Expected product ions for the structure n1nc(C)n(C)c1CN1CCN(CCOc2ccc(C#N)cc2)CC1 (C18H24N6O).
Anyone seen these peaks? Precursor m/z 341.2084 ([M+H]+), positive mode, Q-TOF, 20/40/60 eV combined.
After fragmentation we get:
large at m/z 244.145 341.209.
medium at m/z 70.066 97.090 98.085 126.116 146.061 201.103.
small at m/z 82.066 83.061 83.073 84.081 85.089 97.077 111.092 118.066.
Ion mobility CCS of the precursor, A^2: 183.2
